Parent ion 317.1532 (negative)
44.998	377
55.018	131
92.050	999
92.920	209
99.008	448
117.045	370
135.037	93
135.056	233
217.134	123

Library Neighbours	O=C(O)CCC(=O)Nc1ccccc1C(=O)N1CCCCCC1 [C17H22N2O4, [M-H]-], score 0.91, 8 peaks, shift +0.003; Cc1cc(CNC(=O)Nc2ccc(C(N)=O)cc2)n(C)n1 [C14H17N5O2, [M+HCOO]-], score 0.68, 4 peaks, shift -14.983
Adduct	[M-H]-
Formula	C15H19FN6O
Smiles	O=C(NCc1nnnn1-c1ccc(F)cc1)NC1CCCCC1
Instrument	Orbitrap ID-X
Collision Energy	NCE 60%
